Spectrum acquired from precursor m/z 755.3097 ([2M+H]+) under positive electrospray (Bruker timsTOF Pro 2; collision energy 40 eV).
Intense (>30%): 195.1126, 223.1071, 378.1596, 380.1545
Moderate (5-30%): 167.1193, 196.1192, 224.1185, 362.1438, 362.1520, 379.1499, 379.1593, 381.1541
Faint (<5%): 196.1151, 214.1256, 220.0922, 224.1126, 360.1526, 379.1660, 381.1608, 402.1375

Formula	C19H24ClN3O3
Fragments	195.1126 C10H15N2O2+, 167.1193 C9H15N2O+
Smiles	N1C(=O)N(CC(=O)Nc2c(C)cc(C)cc2Cl)C(=O)C12CCC(C)CC2
